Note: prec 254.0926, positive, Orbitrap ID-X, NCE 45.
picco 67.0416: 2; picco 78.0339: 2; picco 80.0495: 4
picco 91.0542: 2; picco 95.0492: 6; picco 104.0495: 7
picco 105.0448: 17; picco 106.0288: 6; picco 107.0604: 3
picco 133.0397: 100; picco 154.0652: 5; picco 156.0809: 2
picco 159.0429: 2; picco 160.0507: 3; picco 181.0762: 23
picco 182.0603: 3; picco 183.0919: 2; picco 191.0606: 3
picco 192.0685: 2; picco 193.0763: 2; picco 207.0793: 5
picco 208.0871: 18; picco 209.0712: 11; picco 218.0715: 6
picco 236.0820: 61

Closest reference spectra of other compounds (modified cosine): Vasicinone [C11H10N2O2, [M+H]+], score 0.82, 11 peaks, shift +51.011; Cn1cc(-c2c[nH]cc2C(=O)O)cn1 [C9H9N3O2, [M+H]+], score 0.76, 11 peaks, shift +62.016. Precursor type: [M+H]+. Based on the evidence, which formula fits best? C14H11N3O2. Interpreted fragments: 236.0820 C14H10N3O+; 218.0715 C14H8N3+; 208.0871 C13H10N3+; 207.0793 C13H9N3+; 191.0606 C13H7N2+. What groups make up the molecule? carboxylic acid, benzene ring, pyrazole. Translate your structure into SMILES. O=C(O)c1c[nH]cc1-c1cnn(-c2ccccc2)c1.
